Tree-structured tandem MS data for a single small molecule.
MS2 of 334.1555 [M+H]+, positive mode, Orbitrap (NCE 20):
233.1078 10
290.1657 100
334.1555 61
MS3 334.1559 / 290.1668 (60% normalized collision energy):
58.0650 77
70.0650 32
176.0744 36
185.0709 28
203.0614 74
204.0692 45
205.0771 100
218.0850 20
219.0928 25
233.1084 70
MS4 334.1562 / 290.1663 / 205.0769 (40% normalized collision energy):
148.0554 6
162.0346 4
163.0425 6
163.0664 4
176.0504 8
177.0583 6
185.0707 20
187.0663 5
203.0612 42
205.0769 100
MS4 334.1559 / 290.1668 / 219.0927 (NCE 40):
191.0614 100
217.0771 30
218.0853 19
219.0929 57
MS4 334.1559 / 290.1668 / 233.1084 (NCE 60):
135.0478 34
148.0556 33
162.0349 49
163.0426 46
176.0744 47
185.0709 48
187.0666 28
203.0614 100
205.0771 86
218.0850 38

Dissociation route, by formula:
C17H21FN3O3+, minus CO2 gives C16H21FN3O+, minus C5H11N gives C11H10FN2O+
C17H21FN3O3+, minus CO2 gives C16H21FN3O+, minus C4H9N gives C12H12FN2O+
C17H21FN3O3+, minus CO2 gives C16H21FN3O+, minus C3H7N gives C13H14FN2O+
formula	C17H20FN3O3
name	Pefloxacin
smiles	CCn1cc(C(=O)O)c(=O)c2cc(F)c(N3CCN(C)CC3)cc21
